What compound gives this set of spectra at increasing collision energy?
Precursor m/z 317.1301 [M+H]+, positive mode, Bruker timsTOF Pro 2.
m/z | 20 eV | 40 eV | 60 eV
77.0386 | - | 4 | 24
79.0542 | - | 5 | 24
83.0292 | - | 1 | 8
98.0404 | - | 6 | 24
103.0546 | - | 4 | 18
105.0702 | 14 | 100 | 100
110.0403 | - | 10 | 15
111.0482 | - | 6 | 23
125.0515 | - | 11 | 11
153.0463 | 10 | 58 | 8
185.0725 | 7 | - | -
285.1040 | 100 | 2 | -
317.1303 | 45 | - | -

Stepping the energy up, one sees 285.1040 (C16H14FN2O2+) lose its lead to 105.0702 (C8H9+).
Formula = C17H17FN2O3
Smiles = c1cc(CC(=O)Nc2ccc(F)c(NC(=O)OC)c2)ccc1C
